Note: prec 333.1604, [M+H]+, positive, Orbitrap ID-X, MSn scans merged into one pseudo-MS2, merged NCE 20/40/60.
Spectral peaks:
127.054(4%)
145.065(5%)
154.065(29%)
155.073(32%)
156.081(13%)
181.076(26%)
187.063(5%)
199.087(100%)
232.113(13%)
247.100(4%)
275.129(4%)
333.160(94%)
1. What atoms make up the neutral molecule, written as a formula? C21H20N2O2
2. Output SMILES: COc1cccc(C(C)NC(=O)c2ccc(-c3ccncc3)cc2)c1
3. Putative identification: ROCK inhibitor-2
